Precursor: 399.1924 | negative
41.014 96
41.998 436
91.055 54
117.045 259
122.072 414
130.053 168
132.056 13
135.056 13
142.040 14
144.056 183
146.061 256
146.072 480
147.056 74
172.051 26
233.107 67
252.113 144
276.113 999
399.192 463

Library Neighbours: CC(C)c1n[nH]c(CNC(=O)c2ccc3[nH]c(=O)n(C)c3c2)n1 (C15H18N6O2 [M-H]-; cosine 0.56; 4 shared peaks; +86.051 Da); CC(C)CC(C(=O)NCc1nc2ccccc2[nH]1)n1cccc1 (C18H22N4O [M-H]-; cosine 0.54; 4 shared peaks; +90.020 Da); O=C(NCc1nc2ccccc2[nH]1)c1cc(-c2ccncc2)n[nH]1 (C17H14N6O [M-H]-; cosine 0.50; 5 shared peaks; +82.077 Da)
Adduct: [M-H]-
Formula: C23H24N6O
Fragments: 276.113 C17H14N3O-, 146.072 C8H8N3-, 122.072 C6H8N3-, 117.045 C7H5N2-, 41.998 CNO-
Smiles: c1cccc(CC(Nc2nc(C)cc(C)n2)C(=O)NCc2nc3ccccc3[nH]2)c1
Instrument: Orbitrap ID-X, MSn scans merged into one pseudo-MS2
Collision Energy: merged NCE 20/30/40/60
